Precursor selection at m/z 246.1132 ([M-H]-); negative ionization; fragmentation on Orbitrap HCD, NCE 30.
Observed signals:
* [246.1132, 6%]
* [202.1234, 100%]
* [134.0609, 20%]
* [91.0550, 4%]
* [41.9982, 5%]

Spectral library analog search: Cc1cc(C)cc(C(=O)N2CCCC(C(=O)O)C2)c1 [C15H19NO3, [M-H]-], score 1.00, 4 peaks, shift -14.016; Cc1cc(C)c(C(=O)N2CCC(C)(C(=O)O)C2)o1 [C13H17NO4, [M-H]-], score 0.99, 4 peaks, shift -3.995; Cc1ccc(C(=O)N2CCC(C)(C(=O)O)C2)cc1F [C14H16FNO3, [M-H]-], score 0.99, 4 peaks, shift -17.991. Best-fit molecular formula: C14H17NO3. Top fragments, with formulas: 202.1234 C13H16NO-; 134.0609 C8H8NO-; 91.0550 C7H7-; 41.9982 CNO-. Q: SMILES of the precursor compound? Cc1ccc(C(=O)N2CCCC(C(=O)O)C2)cc1.
